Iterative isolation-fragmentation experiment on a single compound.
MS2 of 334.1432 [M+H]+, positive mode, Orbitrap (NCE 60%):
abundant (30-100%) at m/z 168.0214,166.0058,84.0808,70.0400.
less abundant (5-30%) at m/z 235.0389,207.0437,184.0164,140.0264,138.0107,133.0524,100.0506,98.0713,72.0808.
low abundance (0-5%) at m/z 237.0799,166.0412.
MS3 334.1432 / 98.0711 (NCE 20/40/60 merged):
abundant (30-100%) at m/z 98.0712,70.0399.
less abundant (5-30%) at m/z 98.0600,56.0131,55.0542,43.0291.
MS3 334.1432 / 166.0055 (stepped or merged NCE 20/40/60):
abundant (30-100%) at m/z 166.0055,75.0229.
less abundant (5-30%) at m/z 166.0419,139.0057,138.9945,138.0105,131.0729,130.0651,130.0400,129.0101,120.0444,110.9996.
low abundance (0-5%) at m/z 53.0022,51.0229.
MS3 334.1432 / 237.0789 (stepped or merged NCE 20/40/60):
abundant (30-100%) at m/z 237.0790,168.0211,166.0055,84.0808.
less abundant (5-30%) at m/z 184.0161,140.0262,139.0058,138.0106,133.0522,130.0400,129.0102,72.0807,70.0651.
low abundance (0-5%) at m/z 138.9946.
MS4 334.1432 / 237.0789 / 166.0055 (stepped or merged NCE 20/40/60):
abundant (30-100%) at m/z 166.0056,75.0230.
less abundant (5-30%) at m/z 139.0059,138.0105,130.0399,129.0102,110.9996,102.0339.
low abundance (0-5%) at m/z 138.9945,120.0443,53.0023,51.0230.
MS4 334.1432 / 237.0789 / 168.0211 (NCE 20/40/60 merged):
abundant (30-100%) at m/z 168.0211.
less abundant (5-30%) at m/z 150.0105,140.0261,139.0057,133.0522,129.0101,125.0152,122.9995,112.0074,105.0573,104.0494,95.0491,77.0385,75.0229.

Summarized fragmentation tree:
C16H21ClN5O+, minus C12H13ClN2O gives C4H8N3+
C16H21ClN5O+, minus C8H16N4 gives C8H5ClNO+
C16H21ClN5O+, minus C4H7N3 gives C12H14ClN2O+, minus C4H9N gives C8H5ClNO+
C16H21ClN5O+, minus C4H7N3 gives C12H14ClN2O+, minus C4H7N gives C8H7ClNO+
FORMULA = C16H20ClN5O
SMILES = CCn1ncnc1CNc1ccc(Cl)cc1C(=O)N1CCCC1
